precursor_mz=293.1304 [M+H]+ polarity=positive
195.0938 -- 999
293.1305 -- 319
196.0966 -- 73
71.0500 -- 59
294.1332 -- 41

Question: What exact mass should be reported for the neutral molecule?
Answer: 292.1223
Question: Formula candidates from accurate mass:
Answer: C17H21ClO2 (+0.4 ppm), C15H17FN2O3 (+2.7 ppm), C11H16N8S (+4.3 ppm), C9H18FN6O2P (+6.3 ppm), C10H20N4O4S (+8.9 ppm); 31 CHNOPSFCl formulas within 10 ppm
Question: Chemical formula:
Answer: C15H17FN2O3
Question: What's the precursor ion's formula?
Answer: C15H18FN2O3+
Question: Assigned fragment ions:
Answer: 195.0938 C10H12FN2O+; 71.0500 C4H7O+
Question: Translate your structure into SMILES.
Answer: O=C(Nc1ccc(N2CCCC2=O)c(F)c1)C1CCCO1
Question: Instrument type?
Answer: Bruker timsTOF Pro 2
Question: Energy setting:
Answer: 20 eV
Question: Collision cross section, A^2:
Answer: 172.6
